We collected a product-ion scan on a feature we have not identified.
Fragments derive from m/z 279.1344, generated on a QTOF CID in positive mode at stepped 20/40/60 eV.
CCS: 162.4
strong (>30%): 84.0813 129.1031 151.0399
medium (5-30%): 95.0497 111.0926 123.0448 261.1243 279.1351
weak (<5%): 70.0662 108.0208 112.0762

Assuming [M+H]+, what neutral mass results? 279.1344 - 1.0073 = 278.1271 Da.
Formula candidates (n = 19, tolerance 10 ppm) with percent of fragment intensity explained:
C14H18N2O4 +1.7 ppm, 100%
C12H20F2N2OS +2.5 ppm, 94%
C9H19ClN6O2 +4.8 ppm, 94%
C8H19N6O3P +5.4 ppm, 84%
Most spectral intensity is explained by C14H18N2O4; it sits at +1.7 ppm with RDBE 7.
MS2 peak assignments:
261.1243 C14H17N2O3+, loss of water (H2O)
151.0399 C8H7O3+, loss of C6H12N2O
129.1031 C6H13N2O+, loss of C8H6O3
123.0448 C7H7O2+, loss of C7H12N2O2
111.0926 C6H11N2+, loss of C8H8O4
108.0208 C6H4O2+, loss of C8H15N2O2
95.0497 C6H7O+, loss of C8H12N2O3
84.0813 C5H10N+, loss of C9H9NO4; tetrahydropyridinium (piperidine type)
Fragment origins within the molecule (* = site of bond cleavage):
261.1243 *c1ccc(OC)cc1C(=O)NC1CCCN(C)C1=O
151.0399 *C(=O)c1cc(OC)ccc1O
129.1031 *NC1CCCN(C)C1=O
123.0448 *c1cc(OC)ccc1O
Hence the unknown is COc1ccc(O)c(C(=O)NC2CCCN(C)C2=O)c1, corresponding to C14H18N2O4.
